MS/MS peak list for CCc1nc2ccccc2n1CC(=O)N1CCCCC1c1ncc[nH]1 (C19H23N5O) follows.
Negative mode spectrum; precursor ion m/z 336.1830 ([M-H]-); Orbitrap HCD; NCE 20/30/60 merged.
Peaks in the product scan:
41.998 (28), 67.030 (2), 106.053 (11), 117.046 (4), 133.077 (19), 143.062 (14), 144.069 (14), 145.077 (4), 150.103 (50), 157.077 (12), 159.092 (6), 176.060 (3), 176.082 (6), 185.071 (34), 202.098 (35), 336.182 (100)
